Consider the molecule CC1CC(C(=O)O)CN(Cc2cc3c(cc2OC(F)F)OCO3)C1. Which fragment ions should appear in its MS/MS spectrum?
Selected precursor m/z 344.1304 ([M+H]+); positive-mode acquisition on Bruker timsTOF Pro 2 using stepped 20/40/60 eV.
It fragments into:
77.039 48 C6H5+
93.034 21 C6H5O+
95.029 36
97.045 51
121.029 26 C7H5O2+
151.039 438 C8H7O3+
153.035 178 C8H6FO2+
201.036 999 C9H7F2O3+
344.131 71 C16H20F2NO5+
